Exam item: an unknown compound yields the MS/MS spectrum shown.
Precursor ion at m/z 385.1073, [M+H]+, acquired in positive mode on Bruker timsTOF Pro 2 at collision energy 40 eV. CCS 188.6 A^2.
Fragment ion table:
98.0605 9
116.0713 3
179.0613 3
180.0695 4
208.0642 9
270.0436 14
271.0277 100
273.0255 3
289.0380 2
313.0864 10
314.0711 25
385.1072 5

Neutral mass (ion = [M+H]+): 385.1073 - 1.0073 = 384.1000 Da.
Taking C19H17ClN4O3 from the 173 candidates at 10 ppm (+2.9 ppm error, RDBE 13).
Annotated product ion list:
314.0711 C16H13ClN3O2+, loss of C3H5NO
313.0864 C16H14ClN4O+, loss of C3H4O2
271.0277 C14H8ClN2O2+, loss of C5H10N2O
270.0436 C14H9ClN3O+, loss of C5H9NO2
98.0605 C5H8NO+, loss of C14H10ClN3O2
Fragmentation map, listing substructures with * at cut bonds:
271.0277 *C(=O)c1cc(-c2ccco2)n(-c2ccc(Cl)cc2)n1
98.0605 *CCNC(=O)CC*
Best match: O=C1CCN(C(=O)c2cc(-c3ccco3)n(-c3ccc(Cl)cc3)n2)CCN1 [C19H17ClN4O3]
